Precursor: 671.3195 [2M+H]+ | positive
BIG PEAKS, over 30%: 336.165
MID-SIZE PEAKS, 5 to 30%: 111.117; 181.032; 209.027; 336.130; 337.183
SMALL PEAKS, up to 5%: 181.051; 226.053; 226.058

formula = C18H25NO3S
precursor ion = C36H51N2O6S2+
fragments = 209.027 C10H9O3S+, 181.032 C9H9O2S+, 111.117 C8H15+
rdbe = 7
smiles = CC1CCCC(C)C1NC(=O)C1CCS(=O)(=O)c2ccccc21
instrument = Bruker timsTOF Pro 2
collision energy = stepped 20/40/60 eV
ccs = 245.8
